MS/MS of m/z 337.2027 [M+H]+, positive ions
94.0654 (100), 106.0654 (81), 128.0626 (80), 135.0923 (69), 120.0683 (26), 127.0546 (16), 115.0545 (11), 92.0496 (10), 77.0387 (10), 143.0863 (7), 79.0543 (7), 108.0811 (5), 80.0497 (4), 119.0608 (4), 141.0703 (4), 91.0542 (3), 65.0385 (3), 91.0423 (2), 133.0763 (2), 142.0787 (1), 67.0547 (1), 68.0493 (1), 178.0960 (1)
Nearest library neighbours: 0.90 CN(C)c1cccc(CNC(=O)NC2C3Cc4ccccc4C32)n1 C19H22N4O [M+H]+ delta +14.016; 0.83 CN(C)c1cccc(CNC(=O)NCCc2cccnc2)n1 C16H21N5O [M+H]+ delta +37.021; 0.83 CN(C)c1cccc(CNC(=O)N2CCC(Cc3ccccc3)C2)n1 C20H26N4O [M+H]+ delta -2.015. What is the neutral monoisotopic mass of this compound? 336.1950. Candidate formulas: C20H24N4O (+1.2 ppm), C19H29ClN2O (-4.2 ppm), C16H30ClFN2O2 (-7.6 ppm), C20H29FOS (+9.2 ppm), C18H34Cl2O (-9.7 ppm); 27 CHNOPSFCl formulas within 10 ppm. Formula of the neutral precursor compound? C20H24N4O. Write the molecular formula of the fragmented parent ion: C20H25N4O+. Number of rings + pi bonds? 11. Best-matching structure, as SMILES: CN(C)c1cccc(CNC(=O)NCC2C3Cc4ccccc4C23)n1. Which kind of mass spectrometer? Bruker timsTOF Pro 2. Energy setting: 60 eV. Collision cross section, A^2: 181.8.
